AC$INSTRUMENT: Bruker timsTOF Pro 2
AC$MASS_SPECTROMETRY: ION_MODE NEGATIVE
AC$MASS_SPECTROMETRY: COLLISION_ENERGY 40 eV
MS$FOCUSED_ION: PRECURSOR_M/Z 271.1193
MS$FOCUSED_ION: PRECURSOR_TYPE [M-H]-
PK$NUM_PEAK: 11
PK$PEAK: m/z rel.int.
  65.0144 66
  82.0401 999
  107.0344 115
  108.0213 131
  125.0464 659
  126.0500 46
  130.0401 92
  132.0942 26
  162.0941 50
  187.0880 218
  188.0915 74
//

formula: C14H16N4O2
smiles: CC(CC(=O)Nc1cc(C(N)=O)n[nH]1)c1ccccc1
